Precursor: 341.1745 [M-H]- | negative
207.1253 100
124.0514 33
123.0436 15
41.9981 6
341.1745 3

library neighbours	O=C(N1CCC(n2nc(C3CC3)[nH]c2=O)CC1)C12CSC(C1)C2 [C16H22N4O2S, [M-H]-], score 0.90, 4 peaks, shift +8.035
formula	C17H22N6O2
precursor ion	C17H21N6O2-
smiles	O=C(NCc1ccncc1)N1CCC(n2nc(C3CC3)[nH]c2=O)CC1
name	4-(3-cyclopropyl-5-hydroxy-1H-1,2,4-triazol-1-yl)-N-[(pyridin-4-yl)methyl]piperidine-1-carboxamide
instrument	Orbitrap ID-X
collision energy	merged NCE 15/20/60
